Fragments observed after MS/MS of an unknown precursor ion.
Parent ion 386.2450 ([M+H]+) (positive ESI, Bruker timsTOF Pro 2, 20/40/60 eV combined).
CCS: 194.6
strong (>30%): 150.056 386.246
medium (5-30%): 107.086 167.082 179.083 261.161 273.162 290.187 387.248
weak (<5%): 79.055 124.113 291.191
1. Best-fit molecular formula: C22H31N3O3
2. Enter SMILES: CC1CC(C(=O)NCC23CCCC2N(C(=O)c2coc(CC4CC4)n2)CC3)C1
